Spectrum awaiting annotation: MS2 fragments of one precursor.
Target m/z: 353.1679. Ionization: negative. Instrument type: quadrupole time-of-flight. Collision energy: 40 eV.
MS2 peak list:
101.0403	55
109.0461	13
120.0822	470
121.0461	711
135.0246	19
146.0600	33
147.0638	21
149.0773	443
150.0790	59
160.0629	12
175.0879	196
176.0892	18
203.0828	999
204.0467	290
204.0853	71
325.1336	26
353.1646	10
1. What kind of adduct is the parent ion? [M-H]-
2. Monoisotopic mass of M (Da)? 354.1744
3. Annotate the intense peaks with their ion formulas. 204.0467 C11H7FNO2-, 203.0828 C11H11N2O2-, 149.0773 C10H10F-, 121.0461 C8H6F-, 120.0822 C8H10N-
4. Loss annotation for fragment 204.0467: C10H15N
5. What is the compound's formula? C21H23FN2O2
6. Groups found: amide; benzene ring; aryl fluoride
7. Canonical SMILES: Cc1cccc(C)c1NC(=O)CNC(=O)C1(c2cccc(F)c2)CCC1
